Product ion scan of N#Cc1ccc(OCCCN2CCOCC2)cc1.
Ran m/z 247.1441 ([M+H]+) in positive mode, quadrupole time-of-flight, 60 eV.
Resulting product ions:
# major, above 30% of base peak
100.0765	102.0349
# moderate, 5-30%
74.0164	75.0237	77.0396	86.0609	104.0502	130.0410
CCS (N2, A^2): 162.3
